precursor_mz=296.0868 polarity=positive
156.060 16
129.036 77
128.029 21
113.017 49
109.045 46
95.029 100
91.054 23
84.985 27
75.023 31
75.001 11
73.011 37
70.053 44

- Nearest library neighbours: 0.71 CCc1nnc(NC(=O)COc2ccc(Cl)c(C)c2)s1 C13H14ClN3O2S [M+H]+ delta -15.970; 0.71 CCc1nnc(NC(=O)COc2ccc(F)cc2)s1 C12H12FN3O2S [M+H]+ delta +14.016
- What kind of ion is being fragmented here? [M+H]+
- So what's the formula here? C13H14FN3O2S
- Anyone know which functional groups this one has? amide, benzene ring, aryl fluoride
- Structure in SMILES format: c1(OC(C)C(=O)Nc2nnc(CC)s2)ccc(F)cc1
- Compound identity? N-(5-ethyl-1,3,4-thiadiazol-2-yl)-2-(4-fluorophenoxy)propanamide
- MS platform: Bruker timsTOF Pro 2
- Which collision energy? 60 eV
- Collision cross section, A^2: 169.3
